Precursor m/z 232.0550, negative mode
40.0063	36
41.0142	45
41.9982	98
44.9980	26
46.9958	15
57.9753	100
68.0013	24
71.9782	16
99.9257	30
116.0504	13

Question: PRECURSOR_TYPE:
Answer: [M-H]-
Question: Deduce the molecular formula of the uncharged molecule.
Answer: C11H11N3OS
Question: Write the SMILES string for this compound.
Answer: CSc1nc(=O)c(Cc2ccccc2)n[nH]1
Question: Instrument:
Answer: Orbitrap ID-X
Question: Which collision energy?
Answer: 60% (normalized)
